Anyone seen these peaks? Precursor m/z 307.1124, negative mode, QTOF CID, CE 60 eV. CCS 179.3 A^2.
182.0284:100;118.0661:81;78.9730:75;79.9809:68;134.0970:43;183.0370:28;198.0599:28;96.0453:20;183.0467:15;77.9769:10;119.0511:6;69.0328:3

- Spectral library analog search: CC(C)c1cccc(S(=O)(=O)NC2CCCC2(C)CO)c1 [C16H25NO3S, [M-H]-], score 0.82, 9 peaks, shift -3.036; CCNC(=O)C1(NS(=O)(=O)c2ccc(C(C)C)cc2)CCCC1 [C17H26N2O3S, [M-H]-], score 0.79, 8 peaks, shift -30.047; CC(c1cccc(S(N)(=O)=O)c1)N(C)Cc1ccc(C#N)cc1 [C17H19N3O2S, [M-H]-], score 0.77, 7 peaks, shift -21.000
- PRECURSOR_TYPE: [M-H]-
- Assigned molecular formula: C15H20N2O3S
- Unsaturation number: 7
- Assigned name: N-(prop-2-yn-1-yl)-3-[4-(propan-2-yl)benzenesulfonamido]propanamide
- Elucidated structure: C#CCNC(=O)CCNS(=O)(=O)c1ccc(C(C)C)cc1
